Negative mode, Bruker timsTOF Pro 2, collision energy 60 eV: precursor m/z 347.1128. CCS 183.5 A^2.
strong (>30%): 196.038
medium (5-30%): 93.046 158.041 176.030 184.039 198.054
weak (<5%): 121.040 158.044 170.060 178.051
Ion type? [M-H]-
Possible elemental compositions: C17H15F3N4O (+0.8 ppm), C16H26Cl2N2S (+2.0 ppm), C11H26ClFN4OS2 (-5.7 ppm), C9H16F4N6O4 (+9.1 ppm); 91 CHNOPSFCl formulas within 10 ppm
Suggest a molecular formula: C17H15F3N4O
Resolved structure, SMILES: Cc1nccc(CNC(=O)c2cc3cc(C(F)(F)F)ccc3n2C)n1
